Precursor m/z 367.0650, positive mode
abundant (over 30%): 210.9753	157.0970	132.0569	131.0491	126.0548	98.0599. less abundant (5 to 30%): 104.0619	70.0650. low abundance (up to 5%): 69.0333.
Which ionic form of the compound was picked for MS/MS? [M+H]+. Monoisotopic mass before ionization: 366.0579. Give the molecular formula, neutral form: C16H19BrN2O3. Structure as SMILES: CN(C(=O)CN1CCCC1=O)C1CCOc2ccc(Br)cc21. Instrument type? Orbitrap ID-X. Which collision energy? stepped or merged NCE 15/20/60.
